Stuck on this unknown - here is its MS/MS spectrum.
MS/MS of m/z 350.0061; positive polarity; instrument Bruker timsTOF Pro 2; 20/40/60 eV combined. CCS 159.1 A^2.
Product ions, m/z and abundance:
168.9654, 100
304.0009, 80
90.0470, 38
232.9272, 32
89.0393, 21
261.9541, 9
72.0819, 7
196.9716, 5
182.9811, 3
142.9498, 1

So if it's [M+H]+, the molecule itself is 350.0061 - 1.0073 = 348.9988 Da.
Allowing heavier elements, C12H16BrNO4S fits at +1.4 ppm (RDBE 5).
Interpreting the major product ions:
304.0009 C11H15BrNO2S+, loss of formic acid (or H2O + CO) (CH2O2)
232.9272 C7H6BrO2S+, loss of C5H11NO2
168.9654 C7H6Br+, loss of C5H11NO4S
90.0470 C7H6+, loss of C5H11BrNO4S
89.0393 C7H5+, loss of C5H12BrNO4S
Fragments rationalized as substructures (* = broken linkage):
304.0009 *CN(CCC)S(=O)(=O)c1cccc(C)c1Br
232.9272 *S(=O)(=O)c1cccc(C)c1Br
168.9654 *c1cccc(C)c1Br
90.0470 *c1cccc(C)c1*
All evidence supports C12H16BrNO4S with the connectivity CCCN(CC(=O)O)S(=O)(=O)c1cccc(C)c1Br.
